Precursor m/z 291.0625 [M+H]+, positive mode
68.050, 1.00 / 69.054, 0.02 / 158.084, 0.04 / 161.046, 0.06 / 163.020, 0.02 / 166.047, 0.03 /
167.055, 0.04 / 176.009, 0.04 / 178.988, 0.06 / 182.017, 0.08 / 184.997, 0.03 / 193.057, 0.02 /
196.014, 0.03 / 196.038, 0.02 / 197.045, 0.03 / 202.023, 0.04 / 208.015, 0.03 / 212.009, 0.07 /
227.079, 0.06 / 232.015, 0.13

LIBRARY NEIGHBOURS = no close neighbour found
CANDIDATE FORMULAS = C9H17F2O4PS (-0.3 ppm), C16H9F3O2 (-0.8 ppm), C11H10ClF3N4 (+2.1 ppm), C8H11ClN6O4 (+7.6 ppm), C18H10O4 (-9.3 ppm); 63 CHNOPSFCl formulas within 10 ppm
FORMULA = C11H10ClF3N4
FRAGMENTS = 208.015 C8H6ClF3N+; 178.988 C7H3ClF3+; 176.009 C7H5ClF2N+; 161.046 C7H6F3N+
SMILES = Cn1cc(CNc2ccc(Cl)c(C(F)(F)F)c2)nn1
INSTRUMENT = Bruker timsTOF Pro 2
COLLISION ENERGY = 40 eV
CCS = 162.9
